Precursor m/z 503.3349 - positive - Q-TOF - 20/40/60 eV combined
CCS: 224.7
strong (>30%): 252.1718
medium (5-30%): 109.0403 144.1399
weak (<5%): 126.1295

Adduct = [2M+H]+
Formula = C13H21N3O2
Fragments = 252.1718 C13H22N3O2+, 144.1399 C8H18NO+, 109.0403 C5H5N2O+
Smiles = Cc1[nH]ncc1C(=O)N1CCC(CO)(C(C)C)C1
